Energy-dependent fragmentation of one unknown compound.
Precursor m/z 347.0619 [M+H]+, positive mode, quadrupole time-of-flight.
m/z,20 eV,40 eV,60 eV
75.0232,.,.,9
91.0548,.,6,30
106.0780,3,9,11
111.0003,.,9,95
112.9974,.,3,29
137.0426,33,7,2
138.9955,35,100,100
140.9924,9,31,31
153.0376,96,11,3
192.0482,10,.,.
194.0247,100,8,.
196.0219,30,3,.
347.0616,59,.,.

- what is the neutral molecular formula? C17H15ClN2O2S
- Output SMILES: Cc1ccc(S(=O)Cc2noc(-c3ccc(Cl)cc3)n2)cc1C
